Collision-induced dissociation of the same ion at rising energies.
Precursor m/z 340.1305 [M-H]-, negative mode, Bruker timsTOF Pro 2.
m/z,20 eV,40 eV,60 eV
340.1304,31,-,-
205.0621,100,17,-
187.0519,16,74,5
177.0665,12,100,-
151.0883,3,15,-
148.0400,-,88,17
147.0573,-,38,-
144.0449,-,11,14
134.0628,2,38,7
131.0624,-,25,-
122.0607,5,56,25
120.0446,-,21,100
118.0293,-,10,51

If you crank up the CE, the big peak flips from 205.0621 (C10H9N2O3-) to 120.0446 (C7H6NO-).
What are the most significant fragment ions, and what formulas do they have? 205.0621 C10H9N2O3-; 187.0519 C10H7N2O2-; 177.0665 C9H9N2O2-; 151.0883 C8H11N2O-; 148.0400 C8H6NO2-; 147.0573 C8H7N2O-; 144.0449 C9H6NO-; 134.0628 C8H8NO-
Write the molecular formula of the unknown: C18H19N3O4
Translate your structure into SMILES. Cc1cc(C)c(CNC(=O)CN2C(=O)COc3ccccc32)c(=O)[nH]1
